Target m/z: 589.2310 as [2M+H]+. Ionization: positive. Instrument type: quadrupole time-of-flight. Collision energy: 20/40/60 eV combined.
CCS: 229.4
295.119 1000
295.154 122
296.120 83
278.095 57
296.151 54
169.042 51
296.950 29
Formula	C16H14N4O2
Precursor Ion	C32H29N8O4+
Fragments	295.119 C16H15N4O2+
Smiles	Cc1cc(NC(=O)c2ccc3nccn3c2)ccc1C(N)=O
